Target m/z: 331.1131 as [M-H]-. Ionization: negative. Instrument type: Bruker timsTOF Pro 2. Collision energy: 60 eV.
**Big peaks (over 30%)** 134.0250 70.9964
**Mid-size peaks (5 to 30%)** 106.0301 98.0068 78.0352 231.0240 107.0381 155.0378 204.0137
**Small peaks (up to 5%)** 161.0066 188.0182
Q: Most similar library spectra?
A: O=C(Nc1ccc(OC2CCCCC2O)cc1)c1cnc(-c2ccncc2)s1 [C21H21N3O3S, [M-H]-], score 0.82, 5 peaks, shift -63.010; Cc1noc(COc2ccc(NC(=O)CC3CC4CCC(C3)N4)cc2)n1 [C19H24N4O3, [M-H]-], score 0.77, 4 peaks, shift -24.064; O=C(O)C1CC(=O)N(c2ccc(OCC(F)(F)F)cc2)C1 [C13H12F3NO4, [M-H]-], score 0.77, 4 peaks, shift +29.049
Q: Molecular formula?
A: C17H20N2O3S
Q: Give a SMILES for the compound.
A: Cc1ncsc1C(=O)Nc1ccc(OC2CCCCC2O)cc1
